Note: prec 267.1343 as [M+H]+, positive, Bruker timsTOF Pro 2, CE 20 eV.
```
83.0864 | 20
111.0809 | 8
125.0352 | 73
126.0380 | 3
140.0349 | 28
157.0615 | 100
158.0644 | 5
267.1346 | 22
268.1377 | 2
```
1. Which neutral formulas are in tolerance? C13H18N2O4 (+1.4 ppm), C11H20F2N2OS (+2.2 ppm), C16H17F3 (-4.6 ppm); 16 CHNOPSFCl formulas within 10 ppm
2. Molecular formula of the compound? C13H18N2O4
3. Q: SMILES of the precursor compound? COC(=O)c1ncoc1CNC(=O)CCCC1CC1
